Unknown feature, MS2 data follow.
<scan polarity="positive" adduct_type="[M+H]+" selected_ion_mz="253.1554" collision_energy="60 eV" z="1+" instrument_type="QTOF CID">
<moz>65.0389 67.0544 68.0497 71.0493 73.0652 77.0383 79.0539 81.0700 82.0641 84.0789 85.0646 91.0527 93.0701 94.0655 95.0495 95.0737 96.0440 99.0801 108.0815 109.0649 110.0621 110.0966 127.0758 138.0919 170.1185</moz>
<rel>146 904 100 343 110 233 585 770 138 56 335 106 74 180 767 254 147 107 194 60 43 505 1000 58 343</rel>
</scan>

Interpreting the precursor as [M+H]+ gives M = 253.1554 - 1.0073, i.e. 252.1481 Da.
Tolerance 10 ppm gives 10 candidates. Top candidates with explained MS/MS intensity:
C13H20N2O3 +2.9 ppm, 97%
C11H22F2N2S +3.8 ppm, 35%
C11H17FN6 -6.9 ppm, 78%
C7H21N6O2P +7.0 ppm, 66%
C13H20F4 -7.9 ppm, 22%
Assigning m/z 127.0758 as C7H11O2+ works for C13H20N2O3; the same peak has no subformula in C11H17FN6.
Looks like C13H20N2O3 is the answer: fragments fit, +2.9 ppm, RDBE 5.
Observed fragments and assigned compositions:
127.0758 C7H11O2+, loss of C6H10N2O
95.0495 C6H7O+, loss of C7H14N2O2
81.0700 C6H9+, loss of C7H12N2O3
79.0539 C6H7+, loss of C7H14N2O3
67.0544 C5H7+, loss of C8H14N2O3
All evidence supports C13H20N2O3 with the connectivity COC(=O)C1CCN(Cc2ncc(C)o2)CC1C.
